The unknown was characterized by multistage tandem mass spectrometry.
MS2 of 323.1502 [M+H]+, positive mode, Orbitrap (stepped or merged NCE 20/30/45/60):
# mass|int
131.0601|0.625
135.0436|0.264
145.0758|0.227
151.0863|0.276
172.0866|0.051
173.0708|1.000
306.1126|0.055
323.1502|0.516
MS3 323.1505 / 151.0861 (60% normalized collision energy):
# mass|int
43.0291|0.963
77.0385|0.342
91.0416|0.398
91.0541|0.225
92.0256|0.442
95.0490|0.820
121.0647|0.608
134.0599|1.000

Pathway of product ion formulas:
C18H19N4O2+, minus C10H8N2O gives C8H11N2O+
formula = C18H18N4O2
smiles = c12ccccc1nc(CCC(=O)NN=Cc1ccc(OC)cc1)[nH]2
name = 3-(1H-benzimidazol-2-yl)-N'-(4-methoxybenzylidene)propanohydrazide
